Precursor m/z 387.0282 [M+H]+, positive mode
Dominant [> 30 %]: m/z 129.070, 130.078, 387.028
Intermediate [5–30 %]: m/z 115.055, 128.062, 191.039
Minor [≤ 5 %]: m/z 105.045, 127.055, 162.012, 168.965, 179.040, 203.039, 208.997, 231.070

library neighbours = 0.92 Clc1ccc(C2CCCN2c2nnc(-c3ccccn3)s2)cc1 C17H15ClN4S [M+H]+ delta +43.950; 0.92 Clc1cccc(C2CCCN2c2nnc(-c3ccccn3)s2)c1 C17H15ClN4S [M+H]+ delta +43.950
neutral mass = 386.0201
formula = C17H15BrN4S
fragments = 191.039 C8H7N4S+; 130.078 C10H10+; 129.070 C10H9+; 128.062 C10H8+; 115.055 C9H7+
smiles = s1c(-c2ccccn2)nnc1N1CCCC1c1ccc(Br)cc1
name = 2-{5-[2-(4-bromophenyl)pyrrolidin-1-yl]-1,3,4-thiadiazol-2-yl}pyridine
instrument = Bruker timsTOF Pro 2
collision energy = stepped 20/40/60 eV
ccs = 180.8
